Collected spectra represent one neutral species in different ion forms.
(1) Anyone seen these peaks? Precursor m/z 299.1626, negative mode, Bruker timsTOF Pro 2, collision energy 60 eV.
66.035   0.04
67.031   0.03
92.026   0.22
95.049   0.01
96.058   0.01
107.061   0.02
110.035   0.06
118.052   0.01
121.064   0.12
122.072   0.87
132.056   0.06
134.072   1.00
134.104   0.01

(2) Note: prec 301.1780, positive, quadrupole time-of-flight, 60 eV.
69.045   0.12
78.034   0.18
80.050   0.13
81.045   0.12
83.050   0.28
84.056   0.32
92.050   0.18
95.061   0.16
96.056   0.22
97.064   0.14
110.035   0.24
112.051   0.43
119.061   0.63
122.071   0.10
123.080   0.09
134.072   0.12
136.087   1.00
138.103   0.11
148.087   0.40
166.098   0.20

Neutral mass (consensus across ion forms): 300.1699 from 299.1626 as [M-H]-, 300.1707 from 301.1780 as [M+H]+
1. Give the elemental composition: C15H20N6O
2. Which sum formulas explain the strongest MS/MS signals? from the [M-H]- precursor, 134.072 C7H8N3-, 132.056 C7H6N3-, 122.072 C6H8N3-, 110.035 C4H4N3O-, 92.026 C4H2N3-
3. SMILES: Cc1nnc(C2OCCC2CNc2ccnc(C3CC3)n2)[nH]1
